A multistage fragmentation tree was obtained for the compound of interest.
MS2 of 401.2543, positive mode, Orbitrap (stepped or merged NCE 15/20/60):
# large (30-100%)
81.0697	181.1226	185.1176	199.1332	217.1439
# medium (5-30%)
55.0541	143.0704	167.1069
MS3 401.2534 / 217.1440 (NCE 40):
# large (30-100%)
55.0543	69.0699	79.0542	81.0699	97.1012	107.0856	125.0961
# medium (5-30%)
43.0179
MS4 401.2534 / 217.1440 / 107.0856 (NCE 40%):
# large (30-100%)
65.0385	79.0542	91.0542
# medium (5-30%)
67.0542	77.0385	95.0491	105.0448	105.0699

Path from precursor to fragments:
C21H37O7+, minus C10H16O3 gives C11H21O4+, minus C3H10O4 gives C8H11+
Identify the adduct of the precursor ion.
[M+H]+
Write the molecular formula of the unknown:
C21H36O7
Can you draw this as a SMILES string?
CCC(O)CC1CCC(C(C)C(=O)OC(C)CC2CCC(C(C)C(=O)O)O2)O1
Name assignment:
Bonactin
